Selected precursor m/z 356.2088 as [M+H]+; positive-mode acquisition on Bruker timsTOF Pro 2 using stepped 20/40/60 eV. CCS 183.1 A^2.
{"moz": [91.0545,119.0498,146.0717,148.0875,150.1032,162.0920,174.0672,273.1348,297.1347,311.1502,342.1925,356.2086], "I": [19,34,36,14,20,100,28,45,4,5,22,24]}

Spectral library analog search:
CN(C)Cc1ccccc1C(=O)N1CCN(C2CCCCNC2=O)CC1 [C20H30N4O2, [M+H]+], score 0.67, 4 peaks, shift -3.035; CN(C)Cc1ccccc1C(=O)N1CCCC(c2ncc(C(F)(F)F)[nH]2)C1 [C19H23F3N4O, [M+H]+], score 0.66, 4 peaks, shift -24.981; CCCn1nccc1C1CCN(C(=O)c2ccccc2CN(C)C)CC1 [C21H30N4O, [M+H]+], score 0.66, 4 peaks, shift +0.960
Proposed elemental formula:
C19H25N5O2
For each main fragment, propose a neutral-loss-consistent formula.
342.1925 C18H24N5O2+, 174.0672 C9H8N3O+, 162.0920 C10H12NO+, 150.1032 C8H12N3+, 148.0875 C8H10N3+, 146.0717 C8H8N3+, 119.0498 C8H7O+, 91.0545 C7H7+
Sum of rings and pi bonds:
10
Annotation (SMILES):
CN(C)Cc1ccccc1C(=O)NC1CCCN(c2ccn(C)n2)C1=O
